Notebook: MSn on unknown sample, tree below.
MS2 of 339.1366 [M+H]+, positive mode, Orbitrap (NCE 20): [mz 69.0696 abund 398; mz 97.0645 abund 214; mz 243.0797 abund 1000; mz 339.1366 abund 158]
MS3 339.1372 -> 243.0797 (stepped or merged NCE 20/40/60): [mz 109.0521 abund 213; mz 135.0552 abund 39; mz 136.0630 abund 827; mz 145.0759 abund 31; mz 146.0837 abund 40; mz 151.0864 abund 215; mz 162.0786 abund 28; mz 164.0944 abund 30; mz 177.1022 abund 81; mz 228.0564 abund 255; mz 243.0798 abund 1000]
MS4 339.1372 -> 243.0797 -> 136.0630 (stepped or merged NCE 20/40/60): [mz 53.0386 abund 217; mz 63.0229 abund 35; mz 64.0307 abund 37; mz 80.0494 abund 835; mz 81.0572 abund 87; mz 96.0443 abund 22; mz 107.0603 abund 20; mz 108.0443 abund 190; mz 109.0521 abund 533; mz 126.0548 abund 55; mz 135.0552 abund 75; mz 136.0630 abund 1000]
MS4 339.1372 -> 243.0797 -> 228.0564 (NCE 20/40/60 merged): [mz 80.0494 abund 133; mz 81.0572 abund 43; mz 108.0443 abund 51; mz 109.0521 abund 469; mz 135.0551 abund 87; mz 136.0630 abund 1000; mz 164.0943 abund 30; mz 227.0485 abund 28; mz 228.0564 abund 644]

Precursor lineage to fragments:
C16H23N2O4S+ -(C6H8O)-> C10H15N2O3S+ -(C3H7O2S)-> C7H8N2O+
C16H23N2O4S+ -(C6H8O)-> C10H15N2O3S+ -(CH3)-> C9H12N2O3S+
formula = C16H22N2O4S
smiles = O=S1(=O)CCCN1c1ccc(OC)c(NC(=O)C2CCCC2)c1
